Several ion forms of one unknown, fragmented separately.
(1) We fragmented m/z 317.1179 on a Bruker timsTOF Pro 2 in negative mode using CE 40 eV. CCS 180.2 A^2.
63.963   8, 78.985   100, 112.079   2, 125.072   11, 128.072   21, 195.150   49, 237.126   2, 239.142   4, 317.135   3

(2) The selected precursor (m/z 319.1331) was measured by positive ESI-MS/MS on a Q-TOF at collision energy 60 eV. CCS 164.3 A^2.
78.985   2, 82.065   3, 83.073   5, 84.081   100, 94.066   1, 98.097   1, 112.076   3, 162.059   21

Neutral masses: 318.1252 from 317.1179 as [M-H]-; 318.1258 from 319.1331 as [M+H]+.
{"formula": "C13H22N2O5S", "fragments": "from the [M+H]+ precursor, 162.059 C6H12NO2S+, 84.081 C5H10N+, 83.073 C5H9N+, 82.065 C5H8N+", "smiles": "CS(=O)(=O)N1CCCCC1C(=O)N1CCCC(C(=O)O)C1"}
